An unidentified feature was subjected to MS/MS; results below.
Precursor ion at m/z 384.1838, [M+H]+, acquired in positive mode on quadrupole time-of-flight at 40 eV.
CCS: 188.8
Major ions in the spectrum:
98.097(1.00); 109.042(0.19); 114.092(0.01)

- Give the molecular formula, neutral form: C20H22FN5O2
- Structure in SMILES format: Cn1cc(-c2nc(C3CCCCCN3C(=O)Cc3ccccc3F)no2)cn1
